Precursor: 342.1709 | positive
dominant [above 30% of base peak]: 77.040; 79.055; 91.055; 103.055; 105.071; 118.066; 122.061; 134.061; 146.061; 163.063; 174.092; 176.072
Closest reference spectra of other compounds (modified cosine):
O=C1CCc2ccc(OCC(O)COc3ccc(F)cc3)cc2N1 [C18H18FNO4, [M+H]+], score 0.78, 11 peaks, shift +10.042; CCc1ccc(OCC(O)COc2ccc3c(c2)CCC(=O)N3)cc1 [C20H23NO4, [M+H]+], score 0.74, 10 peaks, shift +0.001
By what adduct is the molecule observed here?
[M+H]+
Formula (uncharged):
C20H23NO4
Give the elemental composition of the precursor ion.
C20H24NO4+
Major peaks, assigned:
176.072 C10H10NO2+; 118.066 C8H8N+; 105.071 C8H9+
Groups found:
lactam, alcohol, benzene ring
Canonical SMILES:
CCc1cccc(OCC(O)COc2ccc3c(c2)NC(=O)CC3)c1
Instrument:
Bruker timsTOF Pro 2
Collision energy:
60 eV
CCS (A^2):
175.4
